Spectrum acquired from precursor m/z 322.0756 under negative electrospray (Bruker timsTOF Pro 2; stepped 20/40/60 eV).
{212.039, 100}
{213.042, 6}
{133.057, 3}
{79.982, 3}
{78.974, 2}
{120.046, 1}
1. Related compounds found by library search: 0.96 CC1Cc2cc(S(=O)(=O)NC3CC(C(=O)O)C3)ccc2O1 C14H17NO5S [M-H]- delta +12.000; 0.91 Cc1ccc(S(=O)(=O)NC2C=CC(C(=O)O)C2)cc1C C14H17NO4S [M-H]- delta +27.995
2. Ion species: [M-H]-
3. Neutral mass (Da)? 323.0827
4. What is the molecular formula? C15H17NO5S
5. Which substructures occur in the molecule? carboxylic acid; sulfonamide; benzene ring
6. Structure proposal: CC1Cc2cc(S(=O)(=O)NC3C=CC(C(=O)O)C3)ccc2O1
